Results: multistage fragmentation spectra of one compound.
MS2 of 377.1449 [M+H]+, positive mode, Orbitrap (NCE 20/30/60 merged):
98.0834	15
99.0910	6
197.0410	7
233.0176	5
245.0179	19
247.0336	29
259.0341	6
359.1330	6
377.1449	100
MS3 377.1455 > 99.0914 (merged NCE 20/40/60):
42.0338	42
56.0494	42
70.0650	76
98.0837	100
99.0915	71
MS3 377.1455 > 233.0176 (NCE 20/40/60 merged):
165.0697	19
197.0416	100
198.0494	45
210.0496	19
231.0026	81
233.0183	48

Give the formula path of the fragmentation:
C20H26ClN2OS+ -(C15H15ClOS)-> C5H11N2+
Molecular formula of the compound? C20H25ClN2OS. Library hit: 1-[5-chloro-2-({2-[(4-methyl-1-piperazinyl)methyl]phenyl}sulfanyl)phenyl]ethanol. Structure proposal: CC(O)c1cc(Cl)ccc1Sc1ccccc1CN1CCN(C)CC1.
